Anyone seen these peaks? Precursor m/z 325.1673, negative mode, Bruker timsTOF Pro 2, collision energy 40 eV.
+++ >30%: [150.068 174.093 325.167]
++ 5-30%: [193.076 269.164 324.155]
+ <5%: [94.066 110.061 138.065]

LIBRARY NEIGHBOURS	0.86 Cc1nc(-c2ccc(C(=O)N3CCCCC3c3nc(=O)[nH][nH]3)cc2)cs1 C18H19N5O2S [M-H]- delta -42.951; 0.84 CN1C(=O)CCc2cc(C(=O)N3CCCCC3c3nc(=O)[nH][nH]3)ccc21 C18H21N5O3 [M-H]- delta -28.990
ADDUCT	[M-H]-
CANDIDATE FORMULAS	C18H22N4O2 (+0.9 ppm), C15H31FO2S2 (-1.1 ppm), C15H26N4O2S (-9.4 ppm), C10H23FN6O5 (+9.8 ppm); 33 CHNOPSFCl formulas within 10 ppm
FORMULA	C18H22N4O2
SMILES	O=C(c1ccc2c(c1)CCCC2)N1CCCCC1c1nc(=O)[nH][nH]1
